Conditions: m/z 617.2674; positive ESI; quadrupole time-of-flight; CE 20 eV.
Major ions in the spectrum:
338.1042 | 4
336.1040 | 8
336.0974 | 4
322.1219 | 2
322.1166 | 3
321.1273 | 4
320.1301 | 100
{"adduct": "[2M+Na]+", "formula": "C15H23NO3S", "fragments": "320.1301 C15H23NNaO3S+"}
